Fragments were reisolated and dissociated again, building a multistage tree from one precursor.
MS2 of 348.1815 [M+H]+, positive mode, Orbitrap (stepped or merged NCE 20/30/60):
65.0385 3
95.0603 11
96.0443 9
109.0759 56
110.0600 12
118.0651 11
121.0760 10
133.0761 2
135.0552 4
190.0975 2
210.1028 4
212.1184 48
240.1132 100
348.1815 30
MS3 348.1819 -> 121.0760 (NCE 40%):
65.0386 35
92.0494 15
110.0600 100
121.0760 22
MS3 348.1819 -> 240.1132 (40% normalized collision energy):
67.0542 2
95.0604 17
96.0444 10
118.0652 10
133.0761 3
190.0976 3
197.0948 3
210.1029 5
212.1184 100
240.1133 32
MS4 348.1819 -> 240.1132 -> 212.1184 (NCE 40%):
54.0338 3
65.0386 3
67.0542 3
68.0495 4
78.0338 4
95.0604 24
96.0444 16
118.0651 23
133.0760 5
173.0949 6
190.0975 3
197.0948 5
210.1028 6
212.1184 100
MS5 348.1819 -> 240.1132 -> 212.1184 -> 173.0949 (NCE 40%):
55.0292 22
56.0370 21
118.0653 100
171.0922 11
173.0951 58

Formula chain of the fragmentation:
C20H22N5O+ -(C13H13N3O)-> C7H9N2+
C20H22N5O+ -(C6H8N2)-> C14H14N3O+ -(CO)-> C13H14N3+ -(C3H3)-> C10H11N3+
Formula: C20H21N5O
Smiles: n1nc(-c2cccc(C)c2)n2c1CCC(C(=O)Nc1cc(C)ccn1)C2
